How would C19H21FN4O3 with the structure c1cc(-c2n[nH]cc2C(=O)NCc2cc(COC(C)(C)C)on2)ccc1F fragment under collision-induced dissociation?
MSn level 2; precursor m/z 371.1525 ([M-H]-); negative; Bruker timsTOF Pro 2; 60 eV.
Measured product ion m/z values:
80.0134 | 0.09
96.0079 | 0.05
97.0165 | 0.15
98.0241 | 1.00
108.0318 | 0.05
132.0377 | 0.88
133.0458 | 0.06
154.0875 | 0.53
160.0402 | 0.09
160.0457 | 0.16
161.0511 | 0.34
186.0476 | 0.21
187.0334 | 0.03
188.0400 | 0.04
189.0471 | 0.07
214.0373 | 0.04
216.0555 | 0.03
CCS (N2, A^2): 218.2
